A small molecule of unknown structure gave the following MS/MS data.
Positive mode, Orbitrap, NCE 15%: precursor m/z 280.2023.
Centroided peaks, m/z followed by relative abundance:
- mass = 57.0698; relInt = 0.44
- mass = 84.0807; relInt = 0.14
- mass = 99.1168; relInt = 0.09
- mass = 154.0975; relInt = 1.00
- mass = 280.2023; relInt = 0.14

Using [M+H]+, the arithmetic 280.2023 - 1.0073 gives 279.1950 Da for M.
Searched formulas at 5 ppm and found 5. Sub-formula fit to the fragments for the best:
C8H25N9S -1.2 ppm, 40%
C15H25N3O2 +1.2 ppm, 100%
C12H26FN3O3 -2.9 ppm, 40%
C10H26ClN7 +4.3 ppm, 40%
C13H30NO3P -4.7 ppm, 40%
Alternative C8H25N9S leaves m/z 154.0975 unexplained; C15H25N3O2 annotates it as C7H12N3O+.
Formula C15H25N3O2 matches the most product ion signal (+1.2 ppm, 5 rings plus double bonds).
Assigned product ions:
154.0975 C7H12N3O+, loss of C8H14O
99.1168 C7H15+, loss of C8H11N3O2
84.0807 C5H10N+, loss of C10H16N2O2; tetrahydropyridinium (piperidine type)
57.0698 C4H9+, loss of C11H17N3O2; butyl cation
Structural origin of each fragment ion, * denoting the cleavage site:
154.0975 *N1CCCCC1c1ncon1
99.1168 *C(CCC)C(C)C
84.0807 *C1CCCCN1*
Match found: C15H25N3O2 / CCCC(C(=O)N1CCCCC1c1ncon1)C(C)C
